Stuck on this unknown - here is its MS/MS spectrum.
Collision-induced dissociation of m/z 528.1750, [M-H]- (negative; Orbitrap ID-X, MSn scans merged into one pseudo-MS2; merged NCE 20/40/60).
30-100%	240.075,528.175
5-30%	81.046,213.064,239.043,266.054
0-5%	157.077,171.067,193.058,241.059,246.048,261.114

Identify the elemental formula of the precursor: C28H21F3N7O-
Annotate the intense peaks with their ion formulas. 240.075 C11H9F3N3-, 239.043 C11H6F3N2O-, 81.046 C4H5N2-
Assignment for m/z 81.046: C4H5N2-
Loss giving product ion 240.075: C17H12N4O
Molecular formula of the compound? C28H22F3N7O
Structure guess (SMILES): Cc1cn(-c2cc(NC(=O)c3ccc(C)c(Nc4nccc(-c5cccnc5)n4)c3)cc(C(F)(F)F)c2)cn1
What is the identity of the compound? Nilotinib
